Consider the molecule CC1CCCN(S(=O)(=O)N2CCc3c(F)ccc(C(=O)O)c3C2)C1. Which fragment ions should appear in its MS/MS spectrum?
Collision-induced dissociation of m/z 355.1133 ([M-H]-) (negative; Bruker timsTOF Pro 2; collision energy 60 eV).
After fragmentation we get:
63.9618 22 O2S-
75.0229 6 C6H3-
95.0293 10 CH7N2OS-
100.0181 10
101.0387 76 C8H5-
120.0248 16 C7H3FN-
121.0458 100 C8H6F-
128.0503 6 C9H6N-
148.0566 56 C9H7FN-
162.0601 5 C6H12NO2S-
172.0405 7 C10H6NO2-
Ion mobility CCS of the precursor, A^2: 188.6
